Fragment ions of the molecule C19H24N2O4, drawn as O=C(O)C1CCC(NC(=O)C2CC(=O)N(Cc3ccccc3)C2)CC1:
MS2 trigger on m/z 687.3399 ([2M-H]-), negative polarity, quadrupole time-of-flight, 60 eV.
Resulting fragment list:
strong (>30%): 343.1660 [C19H23N2O4-]
medium (5-30%): 142.0876 [C7H12NO2-] 180.1034 [C10H14NO2-]
weak (<5%): 218.0831 [C12H12NO3-]
CCS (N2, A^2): 264.9
